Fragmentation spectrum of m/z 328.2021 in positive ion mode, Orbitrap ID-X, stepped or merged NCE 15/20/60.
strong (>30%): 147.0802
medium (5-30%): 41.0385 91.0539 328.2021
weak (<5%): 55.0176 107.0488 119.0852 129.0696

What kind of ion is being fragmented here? [M+H]+. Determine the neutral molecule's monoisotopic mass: 327.1947. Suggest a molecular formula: C19H25N3O2. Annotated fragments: 147.0802 C10H11O+, 119.0852 C9H11+, 107.0488 C7H7O+, 91.0539 C7H7+, 41.0385 C3H5+. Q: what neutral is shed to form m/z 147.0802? C9H15N3O. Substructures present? alcohol, secondary amine, benzene ring, pyrazole. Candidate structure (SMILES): OC1CC(Cn2cccn2)CC1NCc1ccc(OC2CC2)cc1.
